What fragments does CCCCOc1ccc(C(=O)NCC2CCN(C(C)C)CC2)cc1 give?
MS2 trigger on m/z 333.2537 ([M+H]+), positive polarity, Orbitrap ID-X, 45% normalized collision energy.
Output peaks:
44.049 50 C2H6N+
98.096 49 C6H12N+
121.028 834 C7H5O2+
121.076 82 C7H9N2+
140.143 245 C9H18N+
164.118 97
177.091 999 C11H13O2+
333.254 101 C20H33N2O2+
